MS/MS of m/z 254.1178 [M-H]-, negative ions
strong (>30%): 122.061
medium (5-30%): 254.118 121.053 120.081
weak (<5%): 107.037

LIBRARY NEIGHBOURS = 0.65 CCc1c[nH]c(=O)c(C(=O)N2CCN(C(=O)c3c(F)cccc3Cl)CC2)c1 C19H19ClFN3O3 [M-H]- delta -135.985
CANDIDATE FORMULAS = C11H18ClN5 (0.0 ppm), C6H15F2N7O2 (-1.8 ppm), C9H14FN7O (+2.7 ppm), C16H17NO2 (-3.3 ppm); 9 CHNOPSFCl formulas within 5 ppm
FORMULA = C16H17NO2
RDBE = 9
SMILES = Cc1ccc(O)c(NC(=O)CCc2ccccc2)c1
INSTRUMENT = Orbitrap ID-X
COLLISION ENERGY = NCE 20/30/60 merged
